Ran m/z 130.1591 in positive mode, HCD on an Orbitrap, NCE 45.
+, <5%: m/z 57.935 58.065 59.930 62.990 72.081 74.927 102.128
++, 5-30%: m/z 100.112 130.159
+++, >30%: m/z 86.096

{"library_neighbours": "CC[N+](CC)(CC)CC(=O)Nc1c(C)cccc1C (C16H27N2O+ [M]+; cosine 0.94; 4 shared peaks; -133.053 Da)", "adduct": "[M]+", "formula": "C8H20N+", "fragments": "100.112 C6H14N+, 86.096 C5H12N+", "smiles": "CC[N+](CC)(CC)CC", "name": "Tetraethylammonium", "reported_from": "Allium sativum"}
